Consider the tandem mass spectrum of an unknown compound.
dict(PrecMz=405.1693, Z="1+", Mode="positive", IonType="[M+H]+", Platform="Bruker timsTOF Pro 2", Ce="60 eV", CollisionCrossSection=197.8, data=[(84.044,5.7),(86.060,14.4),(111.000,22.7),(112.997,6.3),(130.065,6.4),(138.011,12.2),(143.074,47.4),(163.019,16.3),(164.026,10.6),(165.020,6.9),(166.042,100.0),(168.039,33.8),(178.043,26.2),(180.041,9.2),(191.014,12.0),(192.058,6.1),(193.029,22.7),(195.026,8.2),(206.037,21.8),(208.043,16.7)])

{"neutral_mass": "404.1615", "formula": "C20H25ClN4O3", "smiles": "CCc1c(C(=O)N2CCOCC2CC2CCCO2)nnn1-c1cccc(Cl)c1"}
